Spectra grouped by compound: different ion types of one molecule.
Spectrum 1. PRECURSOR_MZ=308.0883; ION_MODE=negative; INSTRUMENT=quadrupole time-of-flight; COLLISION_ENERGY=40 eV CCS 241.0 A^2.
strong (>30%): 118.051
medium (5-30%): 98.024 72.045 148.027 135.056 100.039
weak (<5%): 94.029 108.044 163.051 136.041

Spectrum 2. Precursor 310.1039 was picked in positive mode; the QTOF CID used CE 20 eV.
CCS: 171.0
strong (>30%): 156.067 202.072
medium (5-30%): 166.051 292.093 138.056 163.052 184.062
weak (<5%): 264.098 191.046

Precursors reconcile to 309.0956 from 308.0883 as [M-H]-, 309.0966 from 310.1039 as [M+H]+.
Formula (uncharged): C13H15N3O6. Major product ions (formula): from the [M+H]+ precursor, 292.093 C13H14N3O5+; 264.098 C12H14N3O4+; 163.052 C8H7N2O2+; 156.067 C7H10NO3+; 138.056 C7H8NO2+. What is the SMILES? CC(O)(CNC(=O)CCc1nc(-c2ccco2)no1)C(=O)O.
